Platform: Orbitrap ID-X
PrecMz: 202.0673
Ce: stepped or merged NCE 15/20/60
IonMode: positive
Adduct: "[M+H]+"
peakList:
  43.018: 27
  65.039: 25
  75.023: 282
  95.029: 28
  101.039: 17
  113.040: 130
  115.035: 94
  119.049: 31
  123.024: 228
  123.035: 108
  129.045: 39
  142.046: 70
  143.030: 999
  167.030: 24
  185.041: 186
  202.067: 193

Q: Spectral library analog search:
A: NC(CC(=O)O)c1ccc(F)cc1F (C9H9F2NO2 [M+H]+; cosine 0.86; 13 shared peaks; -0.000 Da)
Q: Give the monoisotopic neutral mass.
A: 201.0601
Q: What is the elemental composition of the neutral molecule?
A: C9H9F2NO2
Q: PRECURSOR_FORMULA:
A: C9H10F2NO2+
Q: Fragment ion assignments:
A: 185.041 C9H7F2O2+; 142.046 C7H6F2N+; 115.035 C6H5F2+; 75.023 C6H3+
Q: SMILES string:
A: O=C(O)CC(N)c1c(F)cccc1F
Q: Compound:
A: (3R)-3-amino-3-(2,6-difluorophenyl)propanoic acid
